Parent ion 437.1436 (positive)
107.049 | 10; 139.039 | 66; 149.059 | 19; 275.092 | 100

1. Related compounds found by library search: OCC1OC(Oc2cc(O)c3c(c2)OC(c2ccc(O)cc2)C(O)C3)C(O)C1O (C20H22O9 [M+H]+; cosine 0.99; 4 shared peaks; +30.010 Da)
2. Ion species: [M+H]+
3. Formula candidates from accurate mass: C21H24O10 (-1.4 ppm), C17H24Cl2F2N6O (+1.5 ppm), C23H18F6N2 (-2.5 ppm), C22H28O5S2 (-3.4 ppm), C13H22FN8O6P (-4.8 ppm); 130 CHNOPSFCl formulas within 5 ppm
4. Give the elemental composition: C21H24O10
5. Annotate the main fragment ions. 275.092 C15H15O5+, 149.059 C9H9O2+, 139.039 C7H7O3+, 107.049 C7H7O+
6. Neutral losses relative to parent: C6H10O5 (an anhydrohexose) to 275.092
7. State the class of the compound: Flavonoids / Flavonoid glycosides
8. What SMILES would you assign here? OCC1OC(Oc2cc(O)c3c(c2)OC(c2ccc(O)cc2)C(O)C3)C(O)C(O)C1O
9. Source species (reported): Wisteria floribunda
10. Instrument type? Orbitrap ID-X
11. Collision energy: NCE 20
